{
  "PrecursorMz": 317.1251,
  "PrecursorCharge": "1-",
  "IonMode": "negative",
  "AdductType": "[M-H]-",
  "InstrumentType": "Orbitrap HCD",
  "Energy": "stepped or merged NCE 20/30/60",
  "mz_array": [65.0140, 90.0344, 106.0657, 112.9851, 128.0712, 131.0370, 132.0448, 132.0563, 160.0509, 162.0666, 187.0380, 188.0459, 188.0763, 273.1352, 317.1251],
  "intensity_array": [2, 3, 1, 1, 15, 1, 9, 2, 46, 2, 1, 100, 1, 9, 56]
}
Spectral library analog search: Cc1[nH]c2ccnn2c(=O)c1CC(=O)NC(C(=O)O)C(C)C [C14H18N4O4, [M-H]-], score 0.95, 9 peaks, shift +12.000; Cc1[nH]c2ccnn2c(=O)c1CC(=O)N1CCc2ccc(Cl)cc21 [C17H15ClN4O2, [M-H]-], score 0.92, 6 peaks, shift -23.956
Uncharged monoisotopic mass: 318.1328
Formula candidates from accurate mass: C13H20F2N4OS (-0.7 ppm), C11H23FO9 (-0.7 ppm), C15H18N4O4 (-1.3 ppm), C15H21ClF2N2O (+4.2 ppm); 23 CHNOPSFCl formulas within 5 ppm
Which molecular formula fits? C15H18N4O4
List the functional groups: carboxylic acid, amide, piperidine, pyrazole, pyrimidine
Candidate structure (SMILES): Cc1nc2cc[nH]n2c(=O)c1CC(=O)N1CCCC(C(=O)O)C1
